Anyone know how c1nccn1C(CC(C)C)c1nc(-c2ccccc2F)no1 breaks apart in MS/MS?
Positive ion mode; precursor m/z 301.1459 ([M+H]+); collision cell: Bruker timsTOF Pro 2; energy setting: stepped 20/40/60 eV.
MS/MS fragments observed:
m/e	RelativeIntensity	Ion
301.147	100	C16H18FN4O+
191.098	3	C11H12FN2+
163.031	22	C8H4FN2O+
149.052	7	C8H6FN2+
137.108	8	C8H13N2+
137.052	6	C7H6FN2+
135.036	16	C7H4FN2+
95.061	4	C5H7N2+
95.029	6	C6H4F+
83.030	5
69.045	21	C3H5N2+
